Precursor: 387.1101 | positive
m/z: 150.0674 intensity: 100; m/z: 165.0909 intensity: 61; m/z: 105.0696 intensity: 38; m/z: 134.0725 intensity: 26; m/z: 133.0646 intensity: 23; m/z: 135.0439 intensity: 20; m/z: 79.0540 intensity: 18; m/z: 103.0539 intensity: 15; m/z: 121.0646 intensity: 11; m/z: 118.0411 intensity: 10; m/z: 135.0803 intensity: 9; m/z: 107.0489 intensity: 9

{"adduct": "[M+H]+", "candidate_formulas": "C14H11F5N8 (+0.4 ppm), C19H19N2O5P (-0.9 ppm), C20H19ClN2O4 (-1.3 ppm); 81 CHNOPSFCl formulas within 5 ppm", "formula": "C20H19ClN2O4", "class": "Benzenoids / Benzene and substituted derivatives", "smiles": "COc1ccc(CCNC(=O)c2cc(-c3ccccc3Cl)on2)cc1OC", "instrument": "Orbitrap ID-X", "collision_energy": "NCE 60%"}
